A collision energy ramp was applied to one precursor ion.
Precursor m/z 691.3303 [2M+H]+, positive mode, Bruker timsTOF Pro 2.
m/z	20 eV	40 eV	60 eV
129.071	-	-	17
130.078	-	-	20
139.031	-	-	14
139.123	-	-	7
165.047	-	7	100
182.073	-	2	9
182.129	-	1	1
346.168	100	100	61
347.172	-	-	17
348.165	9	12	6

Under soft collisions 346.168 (C19H25ClN3O+) leads; under hard collisions 165.047 (C10H10Cl+) leads.
{"formula": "C19H24ClN3O", "smiles": "N#CC1CCC(CNC(=O)NC2CC(c3ccc(Cl)cc3)C2)CC1"}
